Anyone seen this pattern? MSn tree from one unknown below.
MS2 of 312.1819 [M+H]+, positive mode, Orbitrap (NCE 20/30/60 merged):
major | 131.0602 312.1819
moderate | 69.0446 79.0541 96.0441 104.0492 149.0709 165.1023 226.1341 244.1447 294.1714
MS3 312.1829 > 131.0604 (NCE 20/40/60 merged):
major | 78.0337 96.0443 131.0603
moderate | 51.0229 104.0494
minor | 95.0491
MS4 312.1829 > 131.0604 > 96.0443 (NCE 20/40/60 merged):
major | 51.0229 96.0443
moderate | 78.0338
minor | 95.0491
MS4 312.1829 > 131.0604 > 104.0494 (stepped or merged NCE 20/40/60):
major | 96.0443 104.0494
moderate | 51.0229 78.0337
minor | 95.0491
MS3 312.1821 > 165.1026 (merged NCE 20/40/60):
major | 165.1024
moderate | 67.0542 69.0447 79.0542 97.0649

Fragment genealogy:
C17H22N5O+ -(C9H15N3O)-> C8H7N2+ -(CHN)-> C7H6N+
C17H22N5O+ -(C8H9N3)-> C9H13N2O+
{"formula": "C17H21N5O", "smiles": "OC1CC(Cn2cccn2)CC1NCc1cc2ccccn2n1"}
